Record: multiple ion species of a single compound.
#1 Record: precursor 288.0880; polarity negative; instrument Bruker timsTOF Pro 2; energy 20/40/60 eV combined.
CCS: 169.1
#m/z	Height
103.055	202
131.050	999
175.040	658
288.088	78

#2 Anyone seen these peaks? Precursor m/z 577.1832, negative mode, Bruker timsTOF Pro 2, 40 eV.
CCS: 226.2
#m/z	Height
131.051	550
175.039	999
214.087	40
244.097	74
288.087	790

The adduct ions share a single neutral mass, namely 289.0953 from 288.0880 as [M-H]-; 289.0952 from 577.1832 as [2M-H]-.
formula	C15H15NO5
fragments	from the [M-H]- precursor, 131.050 C9H7O-; 103.055 C8H7-
smiles	Cc1c(C(=O)N2CCOCC2C(=O)O)oc2ccccc12
name	4-(3-methyl-1-benzofuran-2-carbonyl)morpholine-3-carboxylic acid
